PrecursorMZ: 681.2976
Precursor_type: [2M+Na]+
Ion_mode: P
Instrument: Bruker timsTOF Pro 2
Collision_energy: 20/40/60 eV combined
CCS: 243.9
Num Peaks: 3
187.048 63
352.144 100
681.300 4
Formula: C18H20FN3O2
Smiles: Cc1ccn(C)c(=O)c1NC(=O)N1CCc2cccc(F)c2C1C
